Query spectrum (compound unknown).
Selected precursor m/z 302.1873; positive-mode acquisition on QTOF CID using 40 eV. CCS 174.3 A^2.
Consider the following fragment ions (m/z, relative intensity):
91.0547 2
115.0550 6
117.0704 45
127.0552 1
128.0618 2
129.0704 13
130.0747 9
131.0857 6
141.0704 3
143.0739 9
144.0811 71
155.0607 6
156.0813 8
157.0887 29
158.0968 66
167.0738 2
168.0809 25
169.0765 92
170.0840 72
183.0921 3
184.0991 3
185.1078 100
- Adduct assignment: [M+H]+
- What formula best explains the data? C17H23N3O2
- Canonical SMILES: Cc1ccc(CNCC2(O)CCOC2)c(-c2cnn(C)c2)c1
